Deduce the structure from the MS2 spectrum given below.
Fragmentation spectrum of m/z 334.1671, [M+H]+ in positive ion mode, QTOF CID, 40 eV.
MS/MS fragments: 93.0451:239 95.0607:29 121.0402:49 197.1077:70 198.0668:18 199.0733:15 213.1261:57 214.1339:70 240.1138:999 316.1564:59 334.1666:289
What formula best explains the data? C19H19N5O
Substructure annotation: amide; benzene ring; imidazole
Predicted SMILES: c1cc(NC(=O)c2cnc(C)cn2)cc(-c2cn3c(n2)CCCC3)c1
